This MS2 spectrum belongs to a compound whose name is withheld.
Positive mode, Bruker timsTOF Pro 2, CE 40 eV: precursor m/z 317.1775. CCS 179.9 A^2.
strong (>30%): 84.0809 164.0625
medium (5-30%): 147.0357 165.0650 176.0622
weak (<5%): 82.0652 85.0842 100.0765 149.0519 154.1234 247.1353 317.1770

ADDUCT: [M+H]+
FORMULA: C17H21FN4O
SMILES: CC(C)C(=O)N1CCC(Nc2ncnc3cccc(F)c23)CC1
